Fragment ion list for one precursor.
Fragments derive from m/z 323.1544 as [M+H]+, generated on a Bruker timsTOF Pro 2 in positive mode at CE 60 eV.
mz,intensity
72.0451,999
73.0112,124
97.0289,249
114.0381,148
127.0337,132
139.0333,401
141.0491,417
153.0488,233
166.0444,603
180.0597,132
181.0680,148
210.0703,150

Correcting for [M+H]+, the parent compound comes out at 323.1544 - 1.0073 = 322.1471 Da.
Only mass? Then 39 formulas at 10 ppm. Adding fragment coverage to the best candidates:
C15H22N4O2S +2.4 ppm, 100%
C13H27N2O3PS -2.7 ppm, 92%
C14H24ClFN2O3 +3.6 ppm, 89%
C13H24FN2O4P +4.2 ppm, 89%
C12H20F2N4O4 +5.8 ppm, 89%
The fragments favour C15H22N4O2S (+2.4 ppm; RDBE 7).
Assigned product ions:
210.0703 C9H12N3OS+, loss of C6H11NO
180.0597 C8H10N3S+, loss of C7H13NO2
166.0444 C7H8N3S+, loss of C8H15NO2
153.0488 C7H9N2S+, loss of C8H14N2O2
141.0491 C6H9N2S+, loss of C9H14N2O2
139.0333 C6H7N2S+, loss of C9H16N2O2
127.0337 C5H7N2S+, loss of C10H16N2O2
97.0289 C5H5O2+, loss of C10H18N4S
72.0451 C3H6NO+, loss of C12H17N3OS
Pieces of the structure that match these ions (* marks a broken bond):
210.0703 *C(=O)N1CCN(c2ncc(C)s2)CC1
180.0597 *N1CCN(c2ncc(C)s2)CC1
166.0444 *c1cnc(N2CCN(*)CC2)s1
97.0289 *C(=O)C1(C(*)=O)CC1
Result: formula C15H22N4O2S, SMILES Cc1cnc(N2CCN(C(=O)C3(C(=O)N(C)C)CC3)CC2)s1
